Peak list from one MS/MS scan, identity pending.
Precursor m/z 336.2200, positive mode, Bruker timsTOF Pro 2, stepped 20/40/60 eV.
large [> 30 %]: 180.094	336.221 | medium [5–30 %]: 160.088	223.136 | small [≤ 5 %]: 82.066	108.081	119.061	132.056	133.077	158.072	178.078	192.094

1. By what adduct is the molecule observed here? [M+H]+
2. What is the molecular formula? C17H26FN5O
3. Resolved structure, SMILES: CN(CC(=O)N1CCCCC1)CC1CC(F)CN1c1ccncn1
